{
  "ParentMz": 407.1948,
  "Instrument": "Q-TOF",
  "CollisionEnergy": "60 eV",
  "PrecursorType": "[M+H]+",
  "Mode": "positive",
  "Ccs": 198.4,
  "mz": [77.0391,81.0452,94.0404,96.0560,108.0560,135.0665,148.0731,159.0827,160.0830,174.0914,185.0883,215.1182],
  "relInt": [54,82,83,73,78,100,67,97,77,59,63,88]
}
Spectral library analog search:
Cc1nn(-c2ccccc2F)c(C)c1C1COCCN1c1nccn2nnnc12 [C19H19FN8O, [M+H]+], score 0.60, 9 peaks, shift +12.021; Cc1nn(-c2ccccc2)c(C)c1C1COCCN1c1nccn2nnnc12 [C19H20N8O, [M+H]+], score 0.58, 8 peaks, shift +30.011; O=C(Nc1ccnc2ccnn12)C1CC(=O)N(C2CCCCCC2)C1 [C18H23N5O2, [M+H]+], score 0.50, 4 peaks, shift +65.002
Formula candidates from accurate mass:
C20H22N8O2 (+2.3 ppm), C10H29ClFN10O2P (-2.4 ppm), C15H30F3N2O5P (+7.6 ppm), C18H30O10 (+8.9 ppm); 118 CHNOPSFCl formulas within 10 ppm
What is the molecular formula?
C20H22N8O2
Which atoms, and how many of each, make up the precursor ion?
C20H23N8O2+
Annotate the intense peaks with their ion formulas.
215.1182 C13H15N2O+, 77.0391 C6H5+
From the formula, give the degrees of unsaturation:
14
In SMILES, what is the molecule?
COc1cccc(-n2nc(C)c(C3COCCN3c3nccn4nnnc34)c2C)c1
